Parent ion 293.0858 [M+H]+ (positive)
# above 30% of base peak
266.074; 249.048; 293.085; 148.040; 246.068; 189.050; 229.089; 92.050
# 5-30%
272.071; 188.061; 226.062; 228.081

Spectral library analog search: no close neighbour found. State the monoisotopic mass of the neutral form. 292.0772. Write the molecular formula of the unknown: C13H10F2N4O2. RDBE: 10. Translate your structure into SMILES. Cn1c(=O)oc2cc(Nc3cc(C(F)F)ncn3)ccc21. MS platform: Bruker timsTOF Pro 2. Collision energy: 40 eV.
